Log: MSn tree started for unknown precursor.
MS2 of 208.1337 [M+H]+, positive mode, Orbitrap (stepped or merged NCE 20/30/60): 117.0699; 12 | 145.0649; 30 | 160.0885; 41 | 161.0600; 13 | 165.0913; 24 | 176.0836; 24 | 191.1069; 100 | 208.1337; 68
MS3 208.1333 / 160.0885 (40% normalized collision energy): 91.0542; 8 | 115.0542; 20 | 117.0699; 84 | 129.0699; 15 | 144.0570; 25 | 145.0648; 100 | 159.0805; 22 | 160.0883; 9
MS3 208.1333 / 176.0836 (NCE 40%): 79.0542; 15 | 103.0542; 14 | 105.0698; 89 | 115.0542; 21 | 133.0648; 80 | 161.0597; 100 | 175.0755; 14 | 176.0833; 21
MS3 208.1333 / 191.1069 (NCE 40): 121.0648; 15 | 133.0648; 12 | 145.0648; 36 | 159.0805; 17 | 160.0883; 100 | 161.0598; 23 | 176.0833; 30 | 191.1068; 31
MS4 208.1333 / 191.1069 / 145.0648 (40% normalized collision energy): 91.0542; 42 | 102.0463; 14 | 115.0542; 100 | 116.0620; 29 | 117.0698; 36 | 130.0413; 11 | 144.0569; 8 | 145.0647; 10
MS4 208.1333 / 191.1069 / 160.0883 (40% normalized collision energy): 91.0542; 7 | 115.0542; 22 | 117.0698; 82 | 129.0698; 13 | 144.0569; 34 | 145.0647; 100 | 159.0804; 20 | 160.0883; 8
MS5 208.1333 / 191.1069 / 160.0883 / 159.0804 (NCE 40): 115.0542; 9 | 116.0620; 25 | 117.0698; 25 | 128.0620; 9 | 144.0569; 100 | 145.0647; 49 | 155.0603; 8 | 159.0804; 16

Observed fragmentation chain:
C12H18NO2+, minus CH6NO gives C11H12O+
C12H18NO2+, minus CH6N gives C11H12O2+
C12H18NO2+, minus H3N gives C12H15O2+, minus C2H6O gives C10H9O+
C12H18NO2+, minus H3N gives C12H15O2+, minus CH3O gives C11H12O+, minus H gives C11H11O+
1. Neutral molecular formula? C12H17NO2
2. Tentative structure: COc1cc2c(cc1OC)C(C)NCC2
3. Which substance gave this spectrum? Salsolidine
